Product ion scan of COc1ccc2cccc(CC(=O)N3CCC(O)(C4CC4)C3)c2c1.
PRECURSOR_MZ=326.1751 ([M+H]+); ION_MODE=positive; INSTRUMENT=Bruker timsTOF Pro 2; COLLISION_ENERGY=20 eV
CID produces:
- minor: 128.1076 [C7H14NO+]
- moderate: 171.0813 [C12H11O+], 326.1756 [C20H24NO3+]
- major: 110.0969 [C7H12N+], 308.1653 [C20H22NO2+]
